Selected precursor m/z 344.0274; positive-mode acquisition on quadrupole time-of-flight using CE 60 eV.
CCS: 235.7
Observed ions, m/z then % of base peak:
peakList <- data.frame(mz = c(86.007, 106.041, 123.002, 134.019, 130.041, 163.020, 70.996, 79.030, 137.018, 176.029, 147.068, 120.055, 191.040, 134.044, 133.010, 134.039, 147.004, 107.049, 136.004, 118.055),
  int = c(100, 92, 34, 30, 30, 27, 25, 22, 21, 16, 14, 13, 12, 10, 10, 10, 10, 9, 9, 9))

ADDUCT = [M+H]+
FORMULA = C14H9N5O2S2
SMILES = s1cccc1-c1nn(Cc2csc(-c3ncccn3)n2)c(=O)o1
